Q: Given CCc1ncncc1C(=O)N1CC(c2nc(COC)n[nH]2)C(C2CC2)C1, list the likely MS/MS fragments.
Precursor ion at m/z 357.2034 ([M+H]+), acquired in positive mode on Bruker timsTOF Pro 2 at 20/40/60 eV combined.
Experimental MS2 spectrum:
357.205 100 C18H25N6O2+
135.056 63 C7H7N2O+
223.156 20 C11H19N4O+
325.178 19 C17H21N6O+
107.061 18 C6H7N2+
80.050 9 C5H6N+
162.104 5 C9H12N3+
221.140 5 C11H17N4O+
163.123 4
191.130 4 C10H15N4+
297.172 3
108.045 3 C6H6NO+
